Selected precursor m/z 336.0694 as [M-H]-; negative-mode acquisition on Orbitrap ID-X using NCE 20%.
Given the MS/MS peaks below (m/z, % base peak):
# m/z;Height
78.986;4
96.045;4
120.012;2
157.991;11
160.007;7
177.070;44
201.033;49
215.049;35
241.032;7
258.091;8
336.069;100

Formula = C11H19N3O5S2
Smiles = Cc1cc(CS(=O)(=O)N2CCN(S(C)(=O)=O)C(C)C2)on1
